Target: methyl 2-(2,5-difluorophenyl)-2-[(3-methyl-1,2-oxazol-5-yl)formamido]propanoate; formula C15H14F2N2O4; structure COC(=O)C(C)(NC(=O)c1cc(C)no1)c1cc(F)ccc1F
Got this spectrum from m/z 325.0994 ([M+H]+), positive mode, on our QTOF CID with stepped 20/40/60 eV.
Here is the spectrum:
110.0247 (16), 119.0300 (24), 127.0510 (30), 139.0364 (100), 167.0312 (28), 171.0624 (62), 199.0576 (36), 265.0790 (39)
